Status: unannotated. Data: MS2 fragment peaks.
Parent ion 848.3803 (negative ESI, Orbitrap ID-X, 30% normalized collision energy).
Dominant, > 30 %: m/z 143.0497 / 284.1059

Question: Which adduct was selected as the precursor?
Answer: [M-H]-
Question: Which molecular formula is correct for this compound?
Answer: C46H55N7O7S
Question: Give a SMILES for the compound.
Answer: c1ccc2cccc(OCCCc3c(C(=O)O)n(CCN4CCOCC4)c4c(-c5c(C)nn(C)c5COc5ccc(N6CCN(S(=O)(=O)N(C)C)CC6)cc5)cccc34)c2c1
